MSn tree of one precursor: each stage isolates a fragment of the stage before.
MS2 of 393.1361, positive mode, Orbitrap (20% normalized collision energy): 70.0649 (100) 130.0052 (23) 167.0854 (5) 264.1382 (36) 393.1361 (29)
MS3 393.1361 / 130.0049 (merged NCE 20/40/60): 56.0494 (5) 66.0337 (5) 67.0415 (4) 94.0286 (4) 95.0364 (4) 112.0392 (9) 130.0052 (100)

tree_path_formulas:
C23H22ClN2O2+, minus C18H17NO gives C5H5ClNO+
Precursor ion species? [M+H]+
Elemental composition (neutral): C23H21ClN2O2
Q: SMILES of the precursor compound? C1(Oc2ccncc2Cl)CCN(C(=O)C(c2ccccc2)c2ccccc2)C1
